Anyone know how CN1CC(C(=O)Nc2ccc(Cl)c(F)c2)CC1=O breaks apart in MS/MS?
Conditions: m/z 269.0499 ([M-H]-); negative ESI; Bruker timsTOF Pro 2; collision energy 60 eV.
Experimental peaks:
m/z: 144.0022,195.9976,84.0452,114.0363
RelativeIntensity: 100,31,11,7
Collision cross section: 171.3
